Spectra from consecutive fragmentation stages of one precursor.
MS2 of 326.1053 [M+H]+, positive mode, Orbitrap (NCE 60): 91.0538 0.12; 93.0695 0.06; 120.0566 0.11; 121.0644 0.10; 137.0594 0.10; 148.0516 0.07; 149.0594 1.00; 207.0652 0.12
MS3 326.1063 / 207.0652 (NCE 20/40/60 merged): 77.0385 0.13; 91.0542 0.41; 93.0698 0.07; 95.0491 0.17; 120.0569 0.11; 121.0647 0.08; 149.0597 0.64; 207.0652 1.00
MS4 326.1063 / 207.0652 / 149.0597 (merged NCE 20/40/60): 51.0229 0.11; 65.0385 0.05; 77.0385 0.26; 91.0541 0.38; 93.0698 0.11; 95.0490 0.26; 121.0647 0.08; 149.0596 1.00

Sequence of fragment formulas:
C15H20NO5S+, minus C4H9NOS gives C11H11O4+, minus C2H2O2 gives C9H9O2+
Formula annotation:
C15H19NO5S
Canonical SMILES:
Cc1cc(C(=O)N2CC[S+]([O-])CC2)cc(C)c1OCC(=O)O
